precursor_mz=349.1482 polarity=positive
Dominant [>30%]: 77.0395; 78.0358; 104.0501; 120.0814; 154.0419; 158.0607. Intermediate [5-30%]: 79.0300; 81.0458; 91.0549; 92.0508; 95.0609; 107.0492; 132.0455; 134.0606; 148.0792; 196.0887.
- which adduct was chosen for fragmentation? [M+H]+
- Based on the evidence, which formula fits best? C17H18F2N4O2
- Assign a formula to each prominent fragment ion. 134.0606 C8H8NO+; 107.0492 C7H7O+
- Proposed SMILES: Cc1cccc(OC(F)F)c1NC(=O)c1ccc(N2CCCC2)nn1
- Instrument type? Bruker timsTOF Pro 2
- Collision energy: 60 eV
- Collision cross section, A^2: 185.5
